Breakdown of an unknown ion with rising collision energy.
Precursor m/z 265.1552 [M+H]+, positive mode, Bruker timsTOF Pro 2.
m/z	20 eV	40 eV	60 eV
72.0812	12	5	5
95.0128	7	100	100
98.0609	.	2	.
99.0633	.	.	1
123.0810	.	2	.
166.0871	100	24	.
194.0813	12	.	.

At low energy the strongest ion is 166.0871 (C9H12NO2+), but at high energy 95.0128 (C5H3O2+) outgrows it.
Peak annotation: 194.0813 C10H12NO3+; 166.0871 C9H12NO2+; 95.0128 C5H3O2+; 72.0812 C4H10N+
Composition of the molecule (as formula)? C14H20N2O3
What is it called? N-[(2S)-3-methyl-1-oxo-1-(pyrrolidin-1-yl)butan-2-yl]furan-2-carboxamide
Best-matching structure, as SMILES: CC(C)C(NC(=O)c1ccco1)C(=O)N1CCCC1
